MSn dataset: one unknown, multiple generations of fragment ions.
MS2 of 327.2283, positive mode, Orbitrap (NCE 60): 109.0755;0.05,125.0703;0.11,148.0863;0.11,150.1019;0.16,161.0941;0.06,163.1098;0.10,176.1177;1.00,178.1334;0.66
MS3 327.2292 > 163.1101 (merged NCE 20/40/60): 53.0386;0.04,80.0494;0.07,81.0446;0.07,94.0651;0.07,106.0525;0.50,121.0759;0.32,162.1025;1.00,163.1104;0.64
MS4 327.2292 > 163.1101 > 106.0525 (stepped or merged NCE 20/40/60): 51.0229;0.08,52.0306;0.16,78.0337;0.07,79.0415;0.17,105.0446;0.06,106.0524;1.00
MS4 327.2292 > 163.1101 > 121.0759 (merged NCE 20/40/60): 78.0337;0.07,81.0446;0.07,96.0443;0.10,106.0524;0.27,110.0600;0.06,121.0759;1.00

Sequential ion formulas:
C18H27N6+ -(C9H14N3)-> C9H13N3+ -(C3H7N)-> C6H6N2+
C18H27N6+ -(C9H14N3)-> C9H13N3+ -(C2H4N)-> C7H9N2+
1. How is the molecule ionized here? [M+H]+
2. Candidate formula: C18H26N6
3. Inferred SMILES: CCc1c(C)nc(C)nc1N1CCN(c2nc(C)cc(C)n2)CC1
